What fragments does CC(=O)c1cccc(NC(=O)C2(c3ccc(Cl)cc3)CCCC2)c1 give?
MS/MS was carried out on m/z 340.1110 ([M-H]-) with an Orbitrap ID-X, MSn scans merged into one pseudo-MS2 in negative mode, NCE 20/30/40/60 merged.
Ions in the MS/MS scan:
41.9984 4 CNO-
126.9955 11
141.0709 3 C11H9-
143.0864 3 C11H11-
157.0658 3 C11H9O-
160.0401 4 C9H6NO2-
175.0318 27 C11H8Cl-
177.0471 72 C11H10Cl-
179.0628 31 C11H12Cl-
340.1115 100 C20H19ClNO2-
